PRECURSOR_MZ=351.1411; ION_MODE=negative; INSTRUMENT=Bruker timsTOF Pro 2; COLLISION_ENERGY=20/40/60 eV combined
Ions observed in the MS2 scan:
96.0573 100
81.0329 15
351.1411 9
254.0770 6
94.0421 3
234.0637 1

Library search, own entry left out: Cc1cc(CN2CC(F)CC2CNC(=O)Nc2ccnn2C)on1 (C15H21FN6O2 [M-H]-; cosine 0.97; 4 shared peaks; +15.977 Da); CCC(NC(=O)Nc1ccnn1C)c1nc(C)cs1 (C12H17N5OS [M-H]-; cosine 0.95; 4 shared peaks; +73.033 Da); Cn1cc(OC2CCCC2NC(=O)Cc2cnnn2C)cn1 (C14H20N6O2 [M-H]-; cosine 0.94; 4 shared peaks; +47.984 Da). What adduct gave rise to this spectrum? [M-H]-. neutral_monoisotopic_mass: 352.1482. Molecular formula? C15H21FN6OS. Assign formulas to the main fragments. 254.0770 C11H13FN3OS-; 96.0573 C4H6N3-. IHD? 8. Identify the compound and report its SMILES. c1sc(C)nc1CN1CC(F)CC1CNC(=O)Nc1ccnn1C.
